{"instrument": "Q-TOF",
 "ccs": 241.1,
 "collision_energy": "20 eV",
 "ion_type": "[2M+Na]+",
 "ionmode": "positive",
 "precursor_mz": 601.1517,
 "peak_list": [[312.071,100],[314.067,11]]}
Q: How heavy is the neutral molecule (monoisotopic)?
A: 289.0806
Q: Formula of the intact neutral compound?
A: C12H19NO3S2
Q: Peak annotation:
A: 312.071 C12H19NNaO3S2+
